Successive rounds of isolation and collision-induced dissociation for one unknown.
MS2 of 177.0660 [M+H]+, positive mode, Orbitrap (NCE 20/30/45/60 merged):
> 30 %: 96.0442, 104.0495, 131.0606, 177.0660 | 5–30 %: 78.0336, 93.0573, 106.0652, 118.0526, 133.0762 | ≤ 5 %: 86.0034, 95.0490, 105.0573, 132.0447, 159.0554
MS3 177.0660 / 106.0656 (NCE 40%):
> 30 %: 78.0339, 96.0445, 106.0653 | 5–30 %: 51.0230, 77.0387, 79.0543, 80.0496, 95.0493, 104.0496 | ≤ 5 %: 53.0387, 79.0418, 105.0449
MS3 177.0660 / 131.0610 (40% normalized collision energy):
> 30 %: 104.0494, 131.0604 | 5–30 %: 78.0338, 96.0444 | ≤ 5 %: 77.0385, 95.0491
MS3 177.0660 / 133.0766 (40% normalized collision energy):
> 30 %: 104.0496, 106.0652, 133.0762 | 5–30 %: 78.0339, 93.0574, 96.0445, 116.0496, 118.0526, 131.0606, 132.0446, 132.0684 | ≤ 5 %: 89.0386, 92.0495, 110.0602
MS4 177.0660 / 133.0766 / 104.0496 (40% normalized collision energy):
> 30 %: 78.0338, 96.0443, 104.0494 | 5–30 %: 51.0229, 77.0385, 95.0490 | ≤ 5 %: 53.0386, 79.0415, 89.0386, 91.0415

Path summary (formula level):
C9H9N2O2+, minus CH2O2 gives C8H7N2+
C9H9N2O2+, minus CO2 gives C8H9N2+, minus CH3N gives C7H6N+
Q: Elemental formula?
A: C9H8N2O2
Q: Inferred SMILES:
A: O=C(O)Cc1cnn2ccccc12
